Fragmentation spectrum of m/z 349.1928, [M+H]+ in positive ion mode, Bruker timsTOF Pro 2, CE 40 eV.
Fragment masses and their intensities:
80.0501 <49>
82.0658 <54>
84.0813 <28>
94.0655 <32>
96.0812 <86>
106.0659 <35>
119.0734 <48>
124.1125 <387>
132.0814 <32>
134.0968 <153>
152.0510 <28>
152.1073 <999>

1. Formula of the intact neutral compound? C19H25FN2O3
2. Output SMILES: Fc1ccc(C(=O)OCC)c(NC(=O)C2CCN(C3CC3)CC2)c1C
